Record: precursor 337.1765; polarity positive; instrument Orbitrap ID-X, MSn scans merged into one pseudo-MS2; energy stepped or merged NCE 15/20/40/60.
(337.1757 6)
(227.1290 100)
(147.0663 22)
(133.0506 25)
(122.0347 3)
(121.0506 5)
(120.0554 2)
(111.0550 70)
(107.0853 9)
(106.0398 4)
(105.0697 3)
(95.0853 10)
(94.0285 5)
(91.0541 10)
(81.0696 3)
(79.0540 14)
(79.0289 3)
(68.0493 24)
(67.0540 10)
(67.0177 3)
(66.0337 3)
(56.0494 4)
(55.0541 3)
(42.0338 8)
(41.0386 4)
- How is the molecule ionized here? [M+H]+
- What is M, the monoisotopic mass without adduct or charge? 336.1699
- Which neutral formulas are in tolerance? C23H22F2 (+0.8 ppm), C18H20N6O (-1.9 ppm), C15H26F2N2O2S (+2.7 ppm), C15H29O6P (-2.8 ppm), C12H25ClN6O3 (+4.6 ppm); 19 CHNOPSFCl formulas within 5 ppm
- Formula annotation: C18H20N6O
- Major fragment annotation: 227.1290 C13H15N4+, 147.0663 C7H7N4+, 133.0506 C6H5N4+, 111.0550 C5H7N2O+, 95.0853 C7H11+, 91.0541 C7H7+, 79.0540 C6H7+, 67.0540 C5H7+
- What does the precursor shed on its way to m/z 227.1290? C5H6N2O
- Substructures: nitrile; pyrrolidine; pyrimidine
- Write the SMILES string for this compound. Cc1ccnc(OCC23CCCC2CN(c2nccc(C#N)n2)C3)n1
